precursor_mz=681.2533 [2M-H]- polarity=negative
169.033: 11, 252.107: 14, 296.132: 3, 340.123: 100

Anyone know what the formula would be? C16H23NO5S
Structure, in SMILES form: Cc1cc(S(=O)(=O)N2CCCC(C(C)O)C2)cc(C(=O)O)c1C
MS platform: Bruker timsTOF Pro 2
CE: 40 eV
CCS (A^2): 244.2
